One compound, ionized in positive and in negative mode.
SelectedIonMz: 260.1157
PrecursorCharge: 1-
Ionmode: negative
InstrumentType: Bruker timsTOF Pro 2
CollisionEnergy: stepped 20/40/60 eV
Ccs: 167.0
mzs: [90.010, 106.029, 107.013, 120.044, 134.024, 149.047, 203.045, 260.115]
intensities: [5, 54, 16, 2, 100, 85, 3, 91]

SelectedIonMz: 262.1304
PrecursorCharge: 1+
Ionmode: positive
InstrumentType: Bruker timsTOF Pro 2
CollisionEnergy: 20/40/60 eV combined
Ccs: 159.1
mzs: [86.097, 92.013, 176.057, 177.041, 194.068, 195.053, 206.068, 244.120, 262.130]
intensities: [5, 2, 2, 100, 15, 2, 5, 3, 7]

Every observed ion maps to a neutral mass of 261.1230 from 260.1157 as [M-H]-; 261.1231 from 262.1304 as [M+H]+.
Question: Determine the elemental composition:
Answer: C12H15N5O2
Question: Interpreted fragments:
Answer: from the [M-H]- precursor, 149.047 C6H5N4O-
Question: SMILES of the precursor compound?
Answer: Cn1cnc2c(C(=O)NC3CC3(C)C)n[nH]c2c1=O
